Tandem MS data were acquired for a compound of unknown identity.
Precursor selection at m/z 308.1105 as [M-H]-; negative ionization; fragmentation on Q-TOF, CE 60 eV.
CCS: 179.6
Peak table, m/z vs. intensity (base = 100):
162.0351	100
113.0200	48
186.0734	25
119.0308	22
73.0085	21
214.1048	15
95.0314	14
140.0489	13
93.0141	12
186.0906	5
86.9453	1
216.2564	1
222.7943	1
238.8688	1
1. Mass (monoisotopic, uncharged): 309.1176
2. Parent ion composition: C16H16F2NO3-
3. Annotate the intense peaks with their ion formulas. 186.0734 C9H10F2NO-, 140.0489 C10H6N-, 113.0200 C6H3F2-, 93.0141 C6H2F-, 73.0085 C6H-
4. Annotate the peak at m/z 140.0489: C10H6N-
5. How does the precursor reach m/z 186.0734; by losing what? C7H6O2
6. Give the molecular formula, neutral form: C16H17F2NO3
7. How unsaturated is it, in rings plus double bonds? 8
8. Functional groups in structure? carboxylic acid; amide; benzene ring; pyrrolidine; aryl fluoride
9. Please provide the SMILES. O=C(O)C1CC2CCCCC2N1C(=O)c1cccc(F)c1F
